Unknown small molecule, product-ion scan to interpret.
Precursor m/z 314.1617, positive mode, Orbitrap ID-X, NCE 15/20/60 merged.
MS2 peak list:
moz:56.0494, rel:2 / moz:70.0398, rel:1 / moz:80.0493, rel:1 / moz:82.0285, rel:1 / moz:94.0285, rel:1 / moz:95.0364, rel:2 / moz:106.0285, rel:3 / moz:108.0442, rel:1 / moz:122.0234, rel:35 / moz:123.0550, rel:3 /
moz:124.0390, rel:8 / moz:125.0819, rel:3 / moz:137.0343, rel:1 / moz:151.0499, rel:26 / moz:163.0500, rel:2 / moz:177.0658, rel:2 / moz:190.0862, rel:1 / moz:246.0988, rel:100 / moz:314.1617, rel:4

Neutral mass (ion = [M+H]+): 314.1617 - 1.0073 = 313.1544 Da.
There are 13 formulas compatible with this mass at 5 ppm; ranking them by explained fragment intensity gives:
C16H19N5O2 +1.8 ppm, 100%
C11H20ClN9 +4.5 ppm, 95%
C8H21ClFN9O +0.8 ppm, 93%
C10H25Cl2N7 -1.4 ppm, 90%
C16H27NOS2 +3.2 ppm, 58%
Flag: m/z 82.0285 has no C11H20ClN9-derived formula; C16H19N5O2 gives C4H4NO+.
Chosen: C16H19N5O2. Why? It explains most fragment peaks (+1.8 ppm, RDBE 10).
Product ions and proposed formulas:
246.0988 C11H12N5O2+, loss of C5H8
151.0499 C7H7N2O2+, loss of C9H13N3
124.0390 C6H6NO2+, loss of C10H14N4
122.0234 C6H4NO2+, loss of C10H16N4
106.0285 C6H4NO+, loss of C10H16N4O
Cleavage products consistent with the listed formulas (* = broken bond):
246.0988 *Oc1ccc(C(=O)N2CC(n3nccn3)C2)cn1
124.0390 *Oc1ccc(C(*)=O)cn1
122.0234 *Oc1ccc(C(*)=O)cn1
106.0285 *C(=O)c1ccc(*)nc1
The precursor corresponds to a C16H19N5O2 species with structure O=C(c1ccc(OC2CCCC2)nc1)N1CC(n2nccn2)C1.
